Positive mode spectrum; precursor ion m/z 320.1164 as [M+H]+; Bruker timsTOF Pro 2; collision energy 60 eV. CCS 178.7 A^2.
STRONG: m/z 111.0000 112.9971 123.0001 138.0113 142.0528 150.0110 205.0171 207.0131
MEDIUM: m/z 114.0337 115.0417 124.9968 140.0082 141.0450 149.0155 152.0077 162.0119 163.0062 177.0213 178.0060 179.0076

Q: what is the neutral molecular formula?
C16H18ClN3O2
What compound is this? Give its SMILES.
O=C(c1cnn(-c2cccc(Cl)c2)c1)N1CCOC(C)(C)C1
